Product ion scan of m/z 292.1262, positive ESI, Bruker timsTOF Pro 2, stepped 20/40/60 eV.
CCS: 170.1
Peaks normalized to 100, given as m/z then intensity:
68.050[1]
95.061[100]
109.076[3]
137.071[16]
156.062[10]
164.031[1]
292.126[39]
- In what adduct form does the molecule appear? [M+H]+
- What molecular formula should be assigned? C15H15F2N3O
- Chemical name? 1-(4,7-difluoro-2,3-dihydro-1H-indol-1-yl)-3-(1-methyl-1H-pyrazol-4-yl)propan-1-one
- Structure, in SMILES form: c1c(CCC(=O)N2CCc3c(F)ccc(F)c32)cnn1C
